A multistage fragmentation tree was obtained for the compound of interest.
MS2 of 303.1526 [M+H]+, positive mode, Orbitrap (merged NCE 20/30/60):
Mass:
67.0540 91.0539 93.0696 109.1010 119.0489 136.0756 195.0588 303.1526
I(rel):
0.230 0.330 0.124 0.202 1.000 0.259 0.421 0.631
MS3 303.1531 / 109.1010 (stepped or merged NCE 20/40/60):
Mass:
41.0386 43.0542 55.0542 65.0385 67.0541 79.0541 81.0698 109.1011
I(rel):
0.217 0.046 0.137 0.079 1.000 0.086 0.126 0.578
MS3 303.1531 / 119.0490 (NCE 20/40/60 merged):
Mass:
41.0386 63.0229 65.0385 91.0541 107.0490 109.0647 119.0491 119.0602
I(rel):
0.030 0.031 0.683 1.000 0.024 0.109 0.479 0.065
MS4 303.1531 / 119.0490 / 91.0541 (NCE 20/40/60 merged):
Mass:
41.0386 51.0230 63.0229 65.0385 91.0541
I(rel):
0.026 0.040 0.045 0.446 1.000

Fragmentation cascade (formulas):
C17H23N2OS+, minus C9H10N2OS gives C8H13+
C17H23N2OS+, minus C9H16N2S gives C8H7O+, minus CO gives C7H7+
Q: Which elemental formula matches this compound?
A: C17H22N2OS
Q: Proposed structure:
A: Cc1ccccc1C(=O)NC(=S)NCCC1=CCCCC1
